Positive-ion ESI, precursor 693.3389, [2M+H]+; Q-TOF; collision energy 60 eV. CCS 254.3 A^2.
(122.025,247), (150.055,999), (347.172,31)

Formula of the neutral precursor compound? C17H22N4O4
Proposed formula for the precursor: C34H45N8O8+
Identify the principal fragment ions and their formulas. 150.055 C8H8NO2+; 122.025 C6H4NO2+
Identify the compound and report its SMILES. CCOc1ccc(C(=O)N2CCOC(c3nnc(C(C)C)o3)C2)cn1
